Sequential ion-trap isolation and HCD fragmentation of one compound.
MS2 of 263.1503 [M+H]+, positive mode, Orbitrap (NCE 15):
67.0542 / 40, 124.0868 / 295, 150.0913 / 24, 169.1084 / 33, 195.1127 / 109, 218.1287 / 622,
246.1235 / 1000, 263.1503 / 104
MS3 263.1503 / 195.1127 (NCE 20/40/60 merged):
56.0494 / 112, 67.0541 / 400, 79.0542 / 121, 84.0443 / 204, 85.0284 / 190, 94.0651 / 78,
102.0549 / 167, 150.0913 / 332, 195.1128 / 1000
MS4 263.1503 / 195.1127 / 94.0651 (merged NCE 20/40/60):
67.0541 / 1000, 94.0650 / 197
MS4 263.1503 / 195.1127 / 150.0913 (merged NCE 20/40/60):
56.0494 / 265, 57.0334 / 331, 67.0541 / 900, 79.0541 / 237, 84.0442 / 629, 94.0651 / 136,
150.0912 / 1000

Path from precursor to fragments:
C13H19N4O2+, minus C3H4N2 gives C10H15N2O2+, minus C4H7NO2 gives C6H8N+
C13H19N4O2+, minus C3H4N2 gives C10H15N2O2+, minus CH3NO gives C9H12NO+
Best-fit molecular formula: C13H18N4O2
Structure, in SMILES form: CC(Cn1cccn1)(NC(=O)C1CC=CC1)C(N)=O
Identify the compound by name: 2-[(cyclopent-3-en-1-yl)formamido]-2-methyl-3-(1H-pyrazol-1-yl)propanamide
